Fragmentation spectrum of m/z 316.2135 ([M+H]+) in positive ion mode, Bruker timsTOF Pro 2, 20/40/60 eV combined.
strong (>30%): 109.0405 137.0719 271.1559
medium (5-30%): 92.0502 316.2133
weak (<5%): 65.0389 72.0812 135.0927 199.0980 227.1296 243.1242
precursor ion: C17H26N5O+
fragments: 271.1559 C15H19N4O+, 243.1242 C13H15N4O+, 227.1296 C13H15N4+, 199.0980 C11H11N4+, 137.0719 C7H9N2O+, 109.0405 C5H5N2O+, 92.0502 C6H6N+
neutral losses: C2H7N (dimethylamine or ethylamine) to 271.1559
formula: C17H25N5O
groups: amide, tertiary amine, pyridine, pyrazole
name: N-[2-(dimethylamino)ethyl]-1-ethyl-3-methyl-N-[(pyridin-2-yl)methyl]-1H-pyrazole-5-carboxamide
smiles: C(CN(Cc1ccccn1)C(=O)c1cc(C)nn1CC)N(C)C
